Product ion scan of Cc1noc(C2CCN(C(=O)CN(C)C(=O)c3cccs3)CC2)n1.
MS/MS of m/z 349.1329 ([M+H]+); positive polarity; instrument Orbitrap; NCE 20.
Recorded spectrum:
MODERATE (5-30%) at m/z 110.9900 [C5H3OS+], 154.0320 [C7H8NOS+].
INTENSE (30-100%) at m/z 182.0270 [C8H8NO2S+].
